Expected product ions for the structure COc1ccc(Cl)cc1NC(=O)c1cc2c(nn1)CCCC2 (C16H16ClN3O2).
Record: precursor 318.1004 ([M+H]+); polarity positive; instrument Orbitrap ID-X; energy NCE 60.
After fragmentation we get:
dominant (30-100%): 79.054 [C6H7+], 103.054, 105.069
intermediate (5-30%): 95.049, 105.044 [C6H5N2+], 106.065 [C7H8N+], 107.072 [C7H9N+], 133.076 [C8H9N2+], 134.083 [C8H10N2+], 166.005 [C8H5ClNO+], 274.074 [C14H13ClN3O+], 275.082
